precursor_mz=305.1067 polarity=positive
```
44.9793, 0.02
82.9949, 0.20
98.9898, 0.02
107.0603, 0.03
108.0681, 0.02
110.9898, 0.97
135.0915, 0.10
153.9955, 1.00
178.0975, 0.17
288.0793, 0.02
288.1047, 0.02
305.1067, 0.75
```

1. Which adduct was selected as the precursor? [M+H]+
2. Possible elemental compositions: C14H16N4O2S (+0.1 ppm), C15H22Cl2O2 (-0.9 ppm), C8H22Cl2N6S (-3.1 ppm), C11H14F2N4O4 (+3.7 ppm), C9H20O11 (-3.7 ppm); 26 CHNOPSFCl formulas within 5 ppm
3. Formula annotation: C14H16N4O2S
4. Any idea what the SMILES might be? NC(=O)c1ccc(C(=O)N2CCC(c3ncc[nH]3)CC2)s1
5. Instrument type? Orbitrap ID-X, MSn scans merged into one pseudo-MS2
6. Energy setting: merged NCE 20/40/45/60
